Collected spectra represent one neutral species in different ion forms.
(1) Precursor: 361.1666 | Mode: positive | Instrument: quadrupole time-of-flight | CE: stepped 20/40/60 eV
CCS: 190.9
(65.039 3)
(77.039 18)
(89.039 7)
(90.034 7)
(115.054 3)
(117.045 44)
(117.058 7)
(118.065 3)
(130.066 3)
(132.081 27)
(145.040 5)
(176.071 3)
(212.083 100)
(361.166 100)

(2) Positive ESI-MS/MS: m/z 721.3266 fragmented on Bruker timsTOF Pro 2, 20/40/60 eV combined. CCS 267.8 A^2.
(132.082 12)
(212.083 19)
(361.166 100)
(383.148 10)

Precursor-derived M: 360.1593 from 361.1666 as [M+H]+; 360.1597 from 721.3266 as [2M+H]+.
Formula: C21H20N4O2
Fragments: from the [M+H]+ precursor, 212.083 C12H10N3O+; 132.081 C9H10N+; 90.034 C6H4N+; 89.039 C7H5+; 77.039 C6H5+
Smiles: O=C(c1nc(C2CC2)n(-c2ccccc2)n1)N1CC(CO)c2ccccc21
